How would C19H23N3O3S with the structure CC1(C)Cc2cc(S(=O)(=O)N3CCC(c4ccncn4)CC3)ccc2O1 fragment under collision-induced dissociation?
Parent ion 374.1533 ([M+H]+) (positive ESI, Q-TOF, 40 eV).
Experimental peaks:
big peaks: m/z 211.043 [C10H11O3S+] 163.076 147.081 [C10H11O+] 121.077 [C7H9N2+]
mid-size peaks: m/z 226.065 175.087 163.111 162.104 [C9H12N3+] 133.077 [C8H9N2+] 119.086 [C9H11+] 91.055 [C7H7+]
small peaks: m/z 117.071 [C9H9+]
Collision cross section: 191.4
